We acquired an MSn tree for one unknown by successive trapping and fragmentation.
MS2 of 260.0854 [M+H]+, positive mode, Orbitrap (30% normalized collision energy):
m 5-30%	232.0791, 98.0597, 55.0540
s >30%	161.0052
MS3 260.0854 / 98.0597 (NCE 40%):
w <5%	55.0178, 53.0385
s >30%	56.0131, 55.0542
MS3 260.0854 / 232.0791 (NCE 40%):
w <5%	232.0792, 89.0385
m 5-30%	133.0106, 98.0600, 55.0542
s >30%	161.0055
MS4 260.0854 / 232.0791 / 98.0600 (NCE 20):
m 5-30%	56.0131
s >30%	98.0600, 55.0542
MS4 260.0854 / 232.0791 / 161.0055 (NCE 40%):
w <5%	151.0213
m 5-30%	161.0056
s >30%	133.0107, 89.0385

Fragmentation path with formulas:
C13H14N3OS+, minus C8H6N2S gives C5H8NO+
C13H14N3OS+, minus N2 gives C13H14NOS+, minus C8H6S gives C5H8NO+
FORMULA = C13H13N3OS
SMILES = O=C(c1ccc(-c2csnn2)cc1)N1CCCC1
